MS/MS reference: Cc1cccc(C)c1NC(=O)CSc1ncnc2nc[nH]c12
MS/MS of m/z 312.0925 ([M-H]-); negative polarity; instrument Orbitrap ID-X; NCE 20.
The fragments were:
|mz|Rel. Int.|annotation|
|:-:|:-:|:-:|
|312.0914|1000|C15H14N5OS-|
|238.1089|405||
|191.0024|539|C7H3N4OS-|
|165.0232|28||
